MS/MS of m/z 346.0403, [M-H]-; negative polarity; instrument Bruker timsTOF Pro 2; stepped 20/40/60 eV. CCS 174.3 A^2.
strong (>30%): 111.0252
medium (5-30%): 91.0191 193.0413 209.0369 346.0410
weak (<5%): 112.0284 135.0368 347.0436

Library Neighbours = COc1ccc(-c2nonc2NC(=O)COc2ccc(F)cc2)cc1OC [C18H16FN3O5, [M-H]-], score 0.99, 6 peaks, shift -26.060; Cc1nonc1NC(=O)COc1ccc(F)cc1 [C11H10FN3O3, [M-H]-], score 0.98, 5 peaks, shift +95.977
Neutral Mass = 347.0473
Candidate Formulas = C16H11ClFN3O3 (+0.8 ppm), C9H13F3N3O6P (-5.3 ppm), C15H8F3N5S (+6.7 ppm); 105 CHNOPSFCl formulas within 10 ppm
Formula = C16H11ClFN3O3
Fragments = 111.0252 C6H4FO-, 91.0191 C6H3O-
Smiles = O=C(COc1ccc(F)cc1)Nc1nonc1-c1ccc(Cl)cc1
